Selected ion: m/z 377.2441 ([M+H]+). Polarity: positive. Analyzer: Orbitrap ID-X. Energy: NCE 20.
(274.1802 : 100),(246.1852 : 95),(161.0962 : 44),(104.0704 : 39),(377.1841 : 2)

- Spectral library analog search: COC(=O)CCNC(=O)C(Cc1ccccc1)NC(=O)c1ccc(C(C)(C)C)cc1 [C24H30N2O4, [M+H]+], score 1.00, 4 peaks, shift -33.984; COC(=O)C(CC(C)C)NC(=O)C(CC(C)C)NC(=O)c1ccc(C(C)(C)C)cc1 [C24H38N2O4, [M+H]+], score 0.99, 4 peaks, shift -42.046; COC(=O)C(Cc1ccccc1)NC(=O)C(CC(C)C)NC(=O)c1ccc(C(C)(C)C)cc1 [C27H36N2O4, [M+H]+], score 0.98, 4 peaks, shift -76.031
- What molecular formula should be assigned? C21H32N2O4
- Precursor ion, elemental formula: C21H33N2O4+
- Assign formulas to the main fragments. 274.1802 C17H24NO2+; 246.1852 C16H24NO+; 161.0962 C11H13O+; 104.0704 C4H10NO2+
- How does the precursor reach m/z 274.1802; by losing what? C4H9NO2
- Can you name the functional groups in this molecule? ester; amide; methoxy; benzene ring
- Elucidated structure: O=C(NC(CC(C)C)C(=O)NCCC(=O)OC)c1ccc(C(C)(C)C)cc1
